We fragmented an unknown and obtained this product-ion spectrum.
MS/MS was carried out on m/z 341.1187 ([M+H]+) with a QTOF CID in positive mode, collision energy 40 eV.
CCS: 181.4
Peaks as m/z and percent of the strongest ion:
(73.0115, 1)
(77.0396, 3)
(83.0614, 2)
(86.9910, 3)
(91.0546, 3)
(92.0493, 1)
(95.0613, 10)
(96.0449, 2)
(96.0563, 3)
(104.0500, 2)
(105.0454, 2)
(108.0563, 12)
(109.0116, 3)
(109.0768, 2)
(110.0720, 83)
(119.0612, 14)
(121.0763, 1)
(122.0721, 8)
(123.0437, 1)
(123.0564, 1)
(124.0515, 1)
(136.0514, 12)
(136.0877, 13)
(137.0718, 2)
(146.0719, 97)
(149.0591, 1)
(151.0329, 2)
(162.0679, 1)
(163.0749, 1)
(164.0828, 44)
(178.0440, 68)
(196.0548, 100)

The [M+H]+ assignment implies a neutral mass of 341.1187 - 1.0073 = 340.1114 Da.
Elemental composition C16H16N6OS (+2.3 ppm, RDBE 12), picked from 81 formulas within 10 ppm.
Product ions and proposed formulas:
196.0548 C8H10N3OS+, loss of C8H7N3
178.0440 C8H8N3S+, loss of C8H9N3O
164.0828 C8H10N3O+, loss of C8H7N3S
146.0719 C8H8N3+, loss of C8H9N3OS
136.0877 C7H10N3+, loss of C9H7N3OS
136.0514 C6H6N3O+, loss of C10H11N3S
119.0612 C7H7N2+, loss of C9H10N4OS
110.0720 C5H8N3+, loss of C11H9N3OS
108.0563 C5H6N3+, loss of C11H11N3OS
Confirmed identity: 1-(1-methyl-1H-pyrazol-4-yl)-3-[(4-phenyl-4H-1,2,4-triazol-3-yl)sulfanyl]pyrrolidin-2-one, C16H16N6OS, Cn1cc(N2CCC(Sc3nncn3-c3ccccc3)C2=O)cn1
